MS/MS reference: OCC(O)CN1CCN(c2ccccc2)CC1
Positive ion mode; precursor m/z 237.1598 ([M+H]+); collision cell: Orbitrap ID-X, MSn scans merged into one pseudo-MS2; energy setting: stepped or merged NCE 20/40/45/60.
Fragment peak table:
77.0385 19
95.0490 16
104.0494 26
118.0652 25
120.0807 64
132.0807 24
160.0994 58
237.1596 100
